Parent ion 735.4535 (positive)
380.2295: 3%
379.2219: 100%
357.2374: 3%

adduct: [2M+Na]+
neutral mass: 356.2325
formula: C19H28N6O
instrument: Bruker timsTOF Pro 2
collision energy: 60 eV
ccs: 263.4
